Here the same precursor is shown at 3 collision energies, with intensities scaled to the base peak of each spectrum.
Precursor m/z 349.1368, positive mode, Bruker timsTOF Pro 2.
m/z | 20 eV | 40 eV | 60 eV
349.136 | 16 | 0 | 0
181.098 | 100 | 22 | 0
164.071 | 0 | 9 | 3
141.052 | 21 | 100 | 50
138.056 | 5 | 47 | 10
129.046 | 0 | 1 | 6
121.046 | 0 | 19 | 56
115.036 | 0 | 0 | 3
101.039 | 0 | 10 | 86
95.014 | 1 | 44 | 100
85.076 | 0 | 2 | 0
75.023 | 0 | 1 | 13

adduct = [M+H]+
fragments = 141.052 C8H7F2+; 75.023 C6H3+
formula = C18H18F2N2O3
smiles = CC(C(=O)N1CCN(C(=O)c2ccco2)CC1)c1c(F)cccc1F
